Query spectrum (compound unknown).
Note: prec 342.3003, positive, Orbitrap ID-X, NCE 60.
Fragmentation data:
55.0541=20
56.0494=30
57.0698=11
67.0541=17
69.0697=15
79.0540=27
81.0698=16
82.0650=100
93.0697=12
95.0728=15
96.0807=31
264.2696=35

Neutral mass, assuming [M+H]+: 342.3003 - 1.0073 = 341.2930 Da.
Candidate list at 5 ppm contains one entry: C20H39NO3 (+0.1 ppm, RDBE 2).
Peak-by-peak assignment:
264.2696 C18H34N+, loss of C2H6O3; d18:1 sphingoid base
96.0807 C6H10N+, loss of C14H30O3
82.0650 C5H8N+, loss of C15H32O3
79.0540 C6H7+, loss of C14H33NO3
67.0541 C5H7+, loss of C15H33NO3
56.0494 C3H6N+, loss of C17H34O3
55.0541 C4H7+, loss of C16H33NO3
Here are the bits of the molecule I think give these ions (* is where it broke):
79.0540 *C=CCCCC*
67.0541 *C=CCCC*
55.0541 *CCCC
Chemical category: Lipids and lipid-like molecules > Sphingolipids > Ceramides
So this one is N-acetylsphingosine, C20H39NO3, with SMILES C(C)(=O)NC(CO)C(O)C=CCCCCCCCCCCCCC.
